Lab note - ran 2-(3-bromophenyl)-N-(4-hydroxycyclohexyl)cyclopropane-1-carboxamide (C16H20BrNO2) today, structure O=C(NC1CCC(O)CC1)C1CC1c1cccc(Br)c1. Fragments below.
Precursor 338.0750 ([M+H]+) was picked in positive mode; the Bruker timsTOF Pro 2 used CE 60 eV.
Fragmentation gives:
big peaks [>30%]: 115.0547 [C9H7+] 116.0624 [C9H8+] 144.0576 [C10H8O+]
mid-size peaks [5-30%]: 77.0385 [C6H5+] 79.0549 [C6H7+] 81.0699 [C6H9+] 143.0737 [C10H9N+]
